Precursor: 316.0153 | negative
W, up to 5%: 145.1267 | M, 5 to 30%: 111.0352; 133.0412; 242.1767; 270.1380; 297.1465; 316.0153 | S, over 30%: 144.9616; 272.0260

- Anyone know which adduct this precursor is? [M-H]-
- Anyone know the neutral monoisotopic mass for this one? 317.0222
- Top-ranked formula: C13H13Cl2NO4
- For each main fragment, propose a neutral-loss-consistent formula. 272.0260 C12H12Cl2NO2-, 144.9616 C6H3Cl2-
- Losses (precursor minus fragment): CO2 (carbon dioxide) to 272.0260
- Report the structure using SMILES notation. O=C(O)CC1COCCN1C(=O)c1cccc(Cl)c1Cl
- Instrument: Bruker timsTOF Pro 2
- Which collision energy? 20 eV
- Collision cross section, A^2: 185.7
